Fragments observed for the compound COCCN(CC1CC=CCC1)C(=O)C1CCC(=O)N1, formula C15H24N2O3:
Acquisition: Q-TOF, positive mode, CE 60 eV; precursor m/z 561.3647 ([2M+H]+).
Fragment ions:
281.1864:2[C15H25N2O3+] 249.1607:12[C14H21N2O2+] 170.1546:100[C10H20NO+] 166.1232:31[C10H16NO+] 155.0820:5[C7H11N2O2+] 138.1282:25[C9H16N+] 95.0861:17[C7H11+] 84.0452:29[C4H6NO+] 72.0454:3[C3H6NO+]
CCS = 230.2
